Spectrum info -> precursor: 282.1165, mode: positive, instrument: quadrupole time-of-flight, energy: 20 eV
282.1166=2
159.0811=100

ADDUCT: [M+H]+
FORMULA: C14H19NO3S
PRECURSOR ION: C14H20NO3S+
FRAGMENTS: 159.0811 C11H11O+
SMILES: N(CCS(C)(=O)=O)C(=O)c1ccc2c(c1)CCCC2
NAME: N-(2-methanesulfonylethyl)-5,6,7,8-tetrahydronaphthalene-2-carboxamide
